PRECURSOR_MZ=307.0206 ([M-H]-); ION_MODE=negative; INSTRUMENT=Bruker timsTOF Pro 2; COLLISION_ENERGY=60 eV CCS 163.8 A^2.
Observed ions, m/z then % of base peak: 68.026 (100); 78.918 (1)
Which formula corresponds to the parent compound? C12H13BrN4O
Output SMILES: Cc1cc(NC(=O)CCn2cncn2)ccc1Br
